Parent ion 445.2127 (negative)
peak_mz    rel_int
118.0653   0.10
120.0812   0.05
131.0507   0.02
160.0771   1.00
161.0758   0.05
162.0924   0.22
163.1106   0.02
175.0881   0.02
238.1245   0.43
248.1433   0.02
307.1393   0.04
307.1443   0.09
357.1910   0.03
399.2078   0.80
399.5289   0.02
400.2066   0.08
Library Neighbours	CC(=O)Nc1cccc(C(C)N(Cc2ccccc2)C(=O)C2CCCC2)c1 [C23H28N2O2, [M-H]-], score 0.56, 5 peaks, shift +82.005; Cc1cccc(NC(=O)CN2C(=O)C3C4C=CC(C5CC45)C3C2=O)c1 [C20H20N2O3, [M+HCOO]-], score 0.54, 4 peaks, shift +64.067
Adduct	[M+HCOO]-
Candidate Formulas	C26H28N2O2 (-1.5 ppm), C16H31F3N4O2S (+6.3 ppm), C14H28N10O2S (+6.9 ppm), C21H34ClFN2S (+7.4 ppm), C21H28N4O4 (+8.6 ppm); 76 CHNOPSFCl formulas within 10 ppm
Formula	C26H28N2O2
Smiles	CC(=O)Nc1cccc(C(C)N(Cc2ccccc2)C(=O)CCc2ccccc2)c1
Instrument	Bruker timsTOF Pro 2
Collision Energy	40 eV
Ccs	209.7
